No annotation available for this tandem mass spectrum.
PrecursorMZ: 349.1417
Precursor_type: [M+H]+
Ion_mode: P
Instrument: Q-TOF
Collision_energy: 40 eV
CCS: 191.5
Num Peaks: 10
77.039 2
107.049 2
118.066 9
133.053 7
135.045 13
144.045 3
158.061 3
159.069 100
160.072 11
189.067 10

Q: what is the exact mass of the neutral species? 348.1335
Precursor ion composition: C18H17N6O2+
Diagnostic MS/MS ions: 77.039 = phenyl
Formula: C18H16N6O2
Structure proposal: COc1ccc(-c2nc(Cn3nnc(-c4ccc(C)cc4)n3)no2)cc1
